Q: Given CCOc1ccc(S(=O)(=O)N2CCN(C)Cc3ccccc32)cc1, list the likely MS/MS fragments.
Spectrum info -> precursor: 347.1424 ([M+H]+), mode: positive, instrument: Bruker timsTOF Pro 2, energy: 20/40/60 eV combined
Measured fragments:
{[91.055,9%] C7H7+ / [117.058,36%] C8H7N+ / [118.066,80%] C8H8N+ / [120.081,5%] C8H10N+ / [130.066,27%] C9H8N+ / [132.082,8%] C9H10N+ / [133.078,5%] / [134.084,5%] C8H10N2+ / [146.097,3%] C10H12N+ / [147.093,14%] C9H11N2+ / [161.108,24%] C10H13N2+ / [162.116,21%] C10H14N2+ / [347.144,100%] C18H23N2O3S+}
